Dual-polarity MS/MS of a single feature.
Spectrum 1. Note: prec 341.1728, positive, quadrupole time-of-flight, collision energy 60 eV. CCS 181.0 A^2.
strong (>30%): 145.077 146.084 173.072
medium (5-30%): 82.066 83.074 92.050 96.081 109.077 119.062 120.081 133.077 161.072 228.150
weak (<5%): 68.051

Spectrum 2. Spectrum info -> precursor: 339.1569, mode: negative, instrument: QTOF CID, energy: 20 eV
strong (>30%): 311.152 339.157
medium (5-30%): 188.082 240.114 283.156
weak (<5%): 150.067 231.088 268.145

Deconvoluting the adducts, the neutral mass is 340.1655 from 341.1728 as [M+H]+; 340.1642 from 339.1569 as [M-H]-.
Which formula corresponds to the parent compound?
C17H20N6O2
Assign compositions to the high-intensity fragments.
from the [M-H]- precursor, 240.114 C14H14N3O-, 188.082 C10H10N3O-
Inferred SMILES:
Cc1ccc2nc(CN3CCCCC3c3nc(=O)[nH][nH]3)cc(=O)n2c1
